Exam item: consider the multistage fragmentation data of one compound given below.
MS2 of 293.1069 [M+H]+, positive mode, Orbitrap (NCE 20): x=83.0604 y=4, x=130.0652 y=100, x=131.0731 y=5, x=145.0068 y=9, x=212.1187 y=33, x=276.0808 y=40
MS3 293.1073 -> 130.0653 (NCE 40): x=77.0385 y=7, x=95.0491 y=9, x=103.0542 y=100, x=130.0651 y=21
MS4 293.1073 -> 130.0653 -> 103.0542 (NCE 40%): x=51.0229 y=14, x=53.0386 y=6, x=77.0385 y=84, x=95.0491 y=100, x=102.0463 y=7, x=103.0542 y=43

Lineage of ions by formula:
C13H17N4O2S+ -(C4H9N3O2S)-> C9H8N+ -(CHN)-> C8H7+
Suggest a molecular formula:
C13H16N4O2S
Chemical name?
N-[(1R,2R)-1-amino-2,3-dihydro-1H-inden-2-yl]-1-methyl-1H-pyrazole-5-sulfonamide
Molecular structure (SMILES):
Cn1nccc1S(=O)(=O)NC1Cc2ccccc2C1N
